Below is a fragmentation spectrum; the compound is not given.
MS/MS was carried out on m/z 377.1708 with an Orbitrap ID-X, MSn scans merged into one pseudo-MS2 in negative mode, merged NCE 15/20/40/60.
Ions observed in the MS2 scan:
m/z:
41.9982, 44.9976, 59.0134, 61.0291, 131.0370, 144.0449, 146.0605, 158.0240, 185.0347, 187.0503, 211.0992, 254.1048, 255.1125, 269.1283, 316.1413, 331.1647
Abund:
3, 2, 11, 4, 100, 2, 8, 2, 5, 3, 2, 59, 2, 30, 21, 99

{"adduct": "[M+HCOO]-", "neutral_losses": "CH2O2 (formic acid from the adduct) to 331.1647", "formula": "C18H24N2O4", "smiles": "c1(C(=O)NCC2(OCCO)CCCC2)cc2ccc(OC)cc2[nH]1"}
